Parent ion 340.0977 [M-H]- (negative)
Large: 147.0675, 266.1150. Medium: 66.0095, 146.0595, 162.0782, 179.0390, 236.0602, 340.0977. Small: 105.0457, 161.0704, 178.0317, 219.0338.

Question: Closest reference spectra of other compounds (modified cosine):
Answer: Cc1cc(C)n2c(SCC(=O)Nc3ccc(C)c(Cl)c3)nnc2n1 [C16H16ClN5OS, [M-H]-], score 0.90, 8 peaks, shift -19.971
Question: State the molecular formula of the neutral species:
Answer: C15H15N7OS
Question: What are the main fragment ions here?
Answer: 236.0602 C9H10N5OS-; 179.0390 C7H7N4S-; 147.0675 C7H7N4-; 146.0595 C7H6N4-; 105.0457 C6H5N2-
Question: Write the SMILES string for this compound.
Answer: Cc1cc(C)n2nc(SCC(=O)NN=Cc3cccnc3)nc2n1
Question: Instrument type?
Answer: Orbitrap ID-X
Question: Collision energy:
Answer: stepped or merged NCE 20/30/60
